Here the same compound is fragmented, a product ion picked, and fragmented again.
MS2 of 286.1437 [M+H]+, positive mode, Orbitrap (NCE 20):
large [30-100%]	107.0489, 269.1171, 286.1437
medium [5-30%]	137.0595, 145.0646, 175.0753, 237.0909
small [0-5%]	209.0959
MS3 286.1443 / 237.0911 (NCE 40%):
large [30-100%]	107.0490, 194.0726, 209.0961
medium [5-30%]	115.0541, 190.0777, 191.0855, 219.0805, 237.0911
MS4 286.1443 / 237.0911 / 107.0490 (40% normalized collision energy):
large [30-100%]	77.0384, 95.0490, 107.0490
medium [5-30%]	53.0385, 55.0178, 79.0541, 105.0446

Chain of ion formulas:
C17H20NO3+, minus CH7NO gives C16H13O2+, minus C9H6O gives C7H7O+
FORMULA: C17H19NO3
CLASS: Organoheterocyclic compounds > Isoquinolines and derivatives
NAME: Coclaurine
SMILES: COc1cc2c(cc1O)C(Cc1ccc(O)cc1)NCC2
